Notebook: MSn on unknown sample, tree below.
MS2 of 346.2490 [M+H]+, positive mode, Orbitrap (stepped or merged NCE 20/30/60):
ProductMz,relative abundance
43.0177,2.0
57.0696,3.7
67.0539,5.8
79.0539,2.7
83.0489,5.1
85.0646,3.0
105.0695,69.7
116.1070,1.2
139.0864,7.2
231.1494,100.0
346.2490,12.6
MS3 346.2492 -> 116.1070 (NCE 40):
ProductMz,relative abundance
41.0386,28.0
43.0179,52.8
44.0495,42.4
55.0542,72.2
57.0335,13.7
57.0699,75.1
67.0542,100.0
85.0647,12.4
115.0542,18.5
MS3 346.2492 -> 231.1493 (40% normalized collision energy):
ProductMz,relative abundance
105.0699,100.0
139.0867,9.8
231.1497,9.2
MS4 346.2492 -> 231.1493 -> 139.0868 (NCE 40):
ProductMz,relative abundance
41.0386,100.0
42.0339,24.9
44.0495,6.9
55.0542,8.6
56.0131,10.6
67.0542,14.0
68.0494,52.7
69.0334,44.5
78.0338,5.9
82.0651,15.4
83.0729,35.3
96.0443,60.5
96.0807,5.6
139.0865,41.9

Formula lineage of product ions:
C20H32N3O2+ -(C14H18N2O)-> C6H14NO+
C20H32N3O2+ -(C6H13NO)-> C14H19N2O+ -(C7H8)-> C7H11N2O+
What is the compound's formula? C20H31N3O2
Suggested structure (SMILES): CN(C(=O)NCC1CCN(CCc2ccccc2)C1)C1CCOCC1
